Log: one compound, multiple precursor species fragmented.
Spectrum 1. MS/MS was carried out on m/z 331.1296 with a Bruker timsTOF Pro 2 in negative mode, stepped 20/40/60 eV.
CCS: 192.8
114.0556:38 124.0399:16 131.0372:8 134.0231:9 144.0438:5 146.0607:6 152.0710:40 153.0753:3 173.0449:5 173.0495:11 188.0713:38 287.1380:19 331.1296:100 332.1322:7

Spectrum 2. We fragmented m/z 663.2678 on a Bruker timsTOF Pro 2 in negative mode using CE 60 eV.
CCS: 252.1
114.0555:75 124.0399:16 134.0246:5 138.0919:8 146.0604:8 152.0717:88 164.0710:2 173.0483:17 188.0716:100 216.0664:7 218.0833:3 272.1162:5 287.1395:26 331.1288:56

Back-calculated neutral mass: 332.1369 from 331.1296 as [M-H]-, 332.1375 from 663.2678 as [2M-H]-.
formula	C17H20N2O5
fragments	from the [2M-H]- precursor, 331.1288 C17H19N2O5-; 287.1395 C16H19N2O3-; 188.0716 C11H10NO2-; 152.0717 C8H10NO2-; 114.0555 C5H8NO2-
smiles	COc1ccc(N2CC(C(=O)N3CCCC3C(=O)O)CC2=O)cc1
